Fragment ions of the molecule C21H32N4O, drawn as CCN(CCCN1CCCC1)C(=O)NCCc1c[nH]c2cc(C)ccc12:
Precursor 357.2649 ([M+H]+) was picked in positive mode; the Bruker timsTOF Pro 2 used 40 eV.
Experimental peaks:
> 30 %:
86.096,112.112,129.103,157.170,158.097
5–30 %:
84.081,101.071,110.097,141.103,286.191
≤ 5 %:
143.073,201.102
